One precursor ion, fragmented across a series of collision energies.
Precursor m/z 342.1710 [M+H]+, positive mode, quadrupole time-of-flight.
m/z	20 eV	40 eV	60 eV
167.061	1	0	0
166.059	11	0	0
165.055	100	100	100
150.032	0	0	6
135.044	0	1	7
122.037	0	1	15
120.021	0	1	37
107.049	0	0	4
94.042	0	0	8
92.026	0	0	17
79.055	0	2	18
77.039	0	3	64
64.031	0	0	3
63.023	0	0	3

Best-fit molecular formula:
C20H23NO4
Structure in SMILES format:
COc1cc(CNCC2CCOC2c2ccccc2)cc2c1OCO2
Title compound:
[(7-methoxy-1,3-dioxaindan-5-yl)methyl]({[(2S,3R)-2-phenyloxolan-3-yl]methyl})amine
